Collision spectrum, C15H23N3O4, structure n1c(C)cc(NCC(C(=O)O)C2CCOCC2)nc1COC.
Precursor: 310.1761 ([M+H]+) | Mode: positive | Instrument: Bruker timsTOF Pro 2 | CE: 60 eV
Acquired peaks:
```
93.045 ... 100 = C5H5N2+;
107.061 ... 37 = C6H7N2+;
166.098 ... 27 = C8H12N3O+;
134.072 ... 20 = C7H8N3+;
81.046 ... 17;
80.050 ... 15 = C5H6N+;
123.080 ... 9 = C8H11O+;
66.035 ... 8 = C4H4N+;
106.053 ... 8 = C6H6N2+;
122.072 ... 8 = C6H8N3+;
136.087 ... 6 = C7H10N3+;
95.050 ... 6 = C6H7O+;
83.050 ... 5 = C5H7O+
```
